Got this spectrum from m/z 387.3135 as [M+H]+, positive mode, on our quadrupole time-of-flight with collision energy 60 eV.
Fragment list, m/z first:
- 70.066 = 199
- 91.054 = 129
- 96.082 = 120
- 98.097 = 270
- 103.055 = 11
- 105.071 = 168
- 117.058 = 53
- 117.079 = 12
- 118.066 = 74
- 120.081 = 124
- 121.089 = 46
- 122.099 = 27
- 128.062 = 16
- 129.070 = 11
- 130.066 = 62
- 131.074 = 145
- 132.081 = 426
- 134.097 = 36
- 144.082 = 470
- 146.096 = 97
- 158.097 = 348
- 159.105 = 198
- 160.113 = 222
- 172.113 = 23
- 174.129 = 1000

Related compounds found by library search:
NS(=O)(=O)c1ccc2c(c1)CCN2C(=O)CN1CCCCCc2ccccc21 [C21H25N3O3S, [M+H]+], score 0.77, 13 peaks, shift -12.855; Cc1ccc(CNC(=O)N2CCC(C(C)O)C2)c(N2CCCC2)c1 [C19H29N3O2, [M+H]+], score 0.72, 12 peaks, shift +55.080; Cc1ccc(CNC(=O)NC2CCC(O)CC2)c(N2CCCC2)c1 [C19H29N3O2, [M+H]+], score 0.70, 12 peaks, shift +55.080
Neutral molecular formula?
C23H38N4O
Annotated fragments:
174.129 C12H16N+; 144.082 C10H10N+; 132.081 C9H10N+
Annotation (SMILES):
CCCNC(=O)C1CCCN(Cc2ccccc2N(C)C2CCN(C)CC2)C1
